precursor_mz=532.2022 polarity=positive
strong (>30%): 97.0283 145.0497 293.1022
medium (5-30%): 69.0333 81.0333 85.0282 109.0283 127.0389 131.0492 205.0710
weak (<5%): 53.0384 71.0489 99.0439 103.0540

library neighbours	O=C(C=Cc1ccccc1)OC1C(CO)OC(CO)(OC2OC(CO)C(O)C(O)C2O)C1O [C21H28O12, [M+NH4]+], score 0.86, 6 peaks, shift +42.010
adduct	[M+NH4]+
candidate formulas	C18H37Cl2FN2O7S (+0.2 ppm), C23H30O13 (-0.5 ppm), C23H21F3N8O3 (-1.0 ppm), C27H28ClF5O2 (-2.8 ppm), C17H35ClO15 (+3.7 ppm); 232 CHNOPSFCl formulas within 5 ppm
formula	C23H30O13
fragments	293.1022 C15H17O6+, 145.0497 C6H9O4+, 97.0283 C5H5O2+
rdbe	9
class	Cinnamic acid esters
smiles	CC(=O)OCC1OC(OC2(CO)OC(CO)C(OC(=O)C=Cc3ccccc3)C2O)C(O)C(O)C1O
instrument	Orbitrap ID-X
collision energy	NCE 15/20/60 merged
